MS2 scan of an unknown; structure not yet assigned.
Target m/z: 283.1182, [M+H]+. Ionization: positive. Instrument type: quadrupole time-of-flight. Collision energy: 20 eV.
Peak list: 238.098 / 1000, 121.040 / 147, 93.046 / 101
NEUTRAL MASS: 282.1117
FORMULA: C15H14N4O2
RDBE: 11
GROUPS: amide, benzene ring
SMILES: Cc1cnc(C(=O)N2c3ccccc3CC2C(N)=O)cn1
